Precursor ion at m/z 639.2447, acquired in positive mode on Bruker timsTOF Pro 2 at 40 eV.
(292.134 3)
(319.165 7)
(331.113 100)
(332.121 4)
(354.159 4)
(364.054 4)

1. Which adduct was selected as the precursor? [2M+Na]+
2. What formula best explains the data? C17H16N4O2
